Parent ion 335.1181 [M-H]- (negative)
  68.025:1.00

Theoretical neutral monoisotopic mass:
336.1256
Formula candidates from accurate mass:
C15H20N4O3S (-0.7 ppm), C11H23ClF2N2O5 (-2.9 ppm), C17H21ClF4 (-4.2 ppm); 31 CHNOPSFCl formulas within 5 ppm
Based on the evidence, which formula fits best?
C15H20N4O3S
Proposed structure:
c1(S(=O)(=O)NC(Cn2nccn2)C(C)C)ccc(C(C)=O)cc1
Instrument:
Orbitrap ID-X
Energy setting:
30% (normalized)
